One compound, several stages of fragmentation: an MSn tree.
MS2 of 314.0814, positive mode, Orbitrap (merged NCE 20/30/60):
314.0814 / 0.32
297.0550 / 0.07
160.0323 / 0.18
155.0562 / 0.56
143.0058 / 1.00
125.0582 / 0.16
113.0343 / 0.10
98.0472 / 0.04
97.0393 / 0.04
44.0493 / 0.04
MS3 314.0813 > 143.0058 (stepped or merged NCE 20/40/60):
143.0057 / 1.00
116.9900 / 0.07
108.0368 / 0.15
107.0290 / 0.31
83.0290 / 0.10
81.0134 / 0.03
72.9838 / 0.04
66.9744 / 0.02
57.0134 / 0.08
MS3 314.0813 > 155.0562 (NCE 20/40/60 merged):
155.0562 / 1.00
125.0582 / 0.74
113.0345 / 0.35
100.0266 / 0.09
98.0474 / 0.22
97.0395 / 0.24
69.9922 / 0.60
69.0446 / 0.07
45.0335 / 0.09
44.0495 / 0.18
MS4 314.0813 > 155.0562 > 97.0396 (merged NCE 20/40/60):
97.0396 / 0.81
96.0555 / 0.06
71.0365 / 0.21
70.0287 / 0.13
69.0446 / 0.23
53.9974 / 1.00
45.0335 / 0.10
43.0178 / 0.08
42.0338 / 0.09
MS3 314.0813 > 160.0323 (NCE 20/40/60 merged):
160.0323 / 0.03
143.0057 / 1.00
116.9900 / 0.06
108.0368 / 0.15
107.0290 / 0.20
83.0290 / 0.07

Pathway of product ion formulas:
C12H14ClFN5O2+ -(C5H9N5O2)-> C7H5ClF+
C12H14ClFN5O2+ -(C7H7ClFN)-> C5H7N4O2+ -(CH2N2O)-> C4H5N2O+
C12H14ClFN5O2+ -(C5H6N4O2)-> C7H8ClFN+
What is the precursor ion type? [M+H]+
Deduce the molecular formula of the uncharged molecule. C12H13ClFN5O2
Which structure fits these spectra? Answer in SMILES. Nc1nonc1C(=O)NCCNCc1c(F)cccc1Cl
What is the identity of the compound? 4-amino-N-{2-[(2-chloro-6-fluorobenzyl)amino]ethyl}-1,2,5-oxadiazole-3-carboxamide
